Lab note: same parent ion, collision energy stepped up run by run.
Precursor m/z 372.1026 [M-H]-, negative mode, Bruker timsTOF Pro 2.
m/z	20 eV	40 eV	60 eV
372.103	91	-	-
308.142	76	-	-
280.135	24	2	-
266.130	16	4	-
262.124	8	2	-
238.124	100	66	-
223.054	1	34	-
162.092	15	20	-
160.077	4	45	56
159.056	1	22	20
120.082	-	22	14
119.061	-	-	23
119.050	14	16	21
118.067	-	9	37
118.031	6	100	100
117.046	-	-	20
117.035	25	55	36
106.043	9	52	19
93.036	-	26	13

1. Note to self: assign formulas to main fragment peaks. 223.054 C10H11N2O2S-, 162.092 C10H12NO-, 160.077 C10H10NO-, 159.056 C9H7N2O-, 120.082 C8H10N-, 119.050 C8H7O-, 118.067 C8H8N-, 118.031 C7H4NO-
2. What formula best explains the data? C18H19N3O4S
3. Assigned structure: CC(=O)Nc1cccc(C(C)NS(=O)(=O)Cc2noc3ccccc23)c1
